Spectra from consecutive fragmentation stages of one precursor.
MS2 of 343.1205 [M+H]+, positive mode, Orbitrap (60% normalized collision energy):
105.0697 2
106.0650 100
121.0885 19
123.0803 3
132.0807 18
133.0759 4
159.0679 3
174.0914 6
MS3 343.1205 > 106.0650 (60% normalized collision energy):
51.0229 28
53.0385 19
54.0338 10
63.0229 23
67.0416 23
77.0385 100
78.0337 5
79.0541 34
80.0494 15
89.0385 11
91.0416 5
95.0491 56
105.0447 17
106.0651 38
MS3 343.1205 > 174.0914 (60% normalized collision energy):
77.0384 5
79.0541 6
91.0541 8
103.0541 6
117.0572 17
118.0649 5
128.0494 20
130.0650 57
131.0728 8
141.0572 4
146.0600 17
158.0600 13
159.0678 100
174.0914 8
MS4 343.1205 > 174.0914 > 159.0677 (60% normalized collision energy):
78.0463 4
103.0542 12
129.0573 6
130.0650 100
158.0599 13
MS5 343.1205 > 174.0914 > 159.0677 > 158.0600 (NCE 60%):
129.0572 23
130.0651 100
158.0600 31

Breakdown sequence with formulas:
C19H20ClN2O2+ -(C12H12ClNO2)-> C7H8N+
C19H20ClN2O2+ -(C8H8ClNO)-> C11H12NO+ -(CH3)-> C10H9NO+ -(H)-> C10H8NO+
1. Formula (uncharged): C19H19ClN2O2
2. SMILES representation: CCc1ccc(NC2CC(=O)N(c3ccc(Cl)cc3C)C2=O)cc1
